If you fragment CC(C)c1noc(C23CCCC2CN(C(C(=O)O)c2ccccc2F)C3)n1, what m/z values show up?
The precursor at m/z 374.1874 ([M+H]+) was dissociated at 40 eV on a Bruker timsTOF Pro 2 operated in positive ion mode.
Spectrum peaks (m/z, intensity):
strong (>30%): 110.0968 [C7H12N+] 125.0401 [C7H6FO+] 153.0349 [C8H6FO2+] 262.1240 [C15H17FNO2+] 286.1353 [C16H17FN3O+] 328.1823 [C19H23FN3O+]
medium (5-30%): 81.0704 [C6H9+] 97.0451 [C6H6F+] 109.0890 [C7H11N+] 136.0558 [C8H7FN+] 138.0920 149.0516 216.1189 [C14H15FN+] 222.1608
